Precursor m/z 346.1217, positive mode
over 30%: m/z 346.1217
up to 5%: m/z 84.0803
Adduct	[M+H]+
Formula	C17H19N3O3S
Name	3-(piperidin-1-ylsulfonyl)-N-(pyridin-3-yl)benzamide
Smiles	C1CCCCN1S(=O)(=O)c1cccc(C(=O)Nc2cccnc2)c1
Instrument	Orbitrap ID-X
Collision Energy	20% (normalized)
